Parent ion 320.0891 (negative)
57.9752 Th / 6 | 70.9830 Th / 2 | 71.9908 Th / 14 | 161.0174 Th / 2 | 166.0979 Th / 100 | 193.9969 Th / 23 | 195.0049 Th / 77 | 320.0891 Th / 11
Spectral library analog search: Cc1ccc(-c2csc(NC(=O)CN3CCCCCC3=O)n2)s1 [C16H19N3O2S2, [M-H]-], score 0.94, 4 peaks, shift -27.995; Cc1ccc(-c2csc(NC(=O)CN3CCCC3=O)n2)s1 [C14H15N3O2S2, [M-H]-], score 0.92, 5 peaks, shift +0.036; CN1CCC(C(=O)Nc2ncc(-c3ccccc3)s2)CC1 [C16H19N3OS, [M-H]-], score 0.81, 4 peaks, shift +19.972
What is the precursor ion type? [M-H]-
Composition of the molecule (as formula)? C15H19N3OS2
Top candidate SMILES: c1sc(NC(=O)CCC2CCNC2)nc1-c1ccc(C)s1
What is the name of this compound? N-[4-(5-methylthiophen-2-yl)-1,3-thiazol-2-yl]-3-(pyrrolidin-3-yl)propanamide
Which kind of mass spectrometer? Orbitrap ID-X
Energy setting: NCE 45
